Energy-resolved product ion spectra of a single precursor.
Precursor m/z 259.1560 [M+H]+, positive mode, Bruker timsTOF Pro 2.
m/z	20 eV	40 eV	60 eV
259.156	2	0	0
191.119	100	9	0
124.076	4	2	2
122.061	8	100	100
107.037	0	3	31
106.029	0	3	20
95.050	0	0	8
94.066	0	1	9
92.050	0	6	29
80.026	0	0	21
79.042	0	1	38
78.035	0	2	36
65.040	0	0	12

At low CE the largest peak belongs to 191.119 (C11H15N2O+); by high CE, 122.061 (C7H8NO+) is largest.
1. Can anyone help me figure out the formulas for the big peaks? 191.119 C11H15N2O+; 122.061 C7H8NO+; 106.029 C6H4NO+; 92.050 C6H6N+; 79.042 C5H5N+; 78.035 C5H4N+; 65.040 C5H5+
2. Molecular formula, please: C14H18N4O
3. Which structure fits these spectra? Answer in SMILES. COc1cncc(CN2CCCC2c2ncc[nH]2)c1
4. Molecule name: 3-{[2-(1H-imidazol-2-yl)pyrrolidin-1-yl]methyl}-5-methoxypyridine
